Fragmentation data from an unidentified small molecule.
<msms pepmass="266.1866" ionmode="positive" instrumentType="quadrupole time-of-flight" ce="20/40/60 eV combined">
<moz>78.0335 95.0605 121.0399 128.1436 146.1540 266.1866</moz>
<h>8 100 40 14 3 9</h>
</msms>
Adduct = [M+H]+
Formula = C14H23N3O2
Groups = alcohol, urea, pyridine
Smiles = CCCC(O)(CCC)CNC(=O)Nc1ccncc1
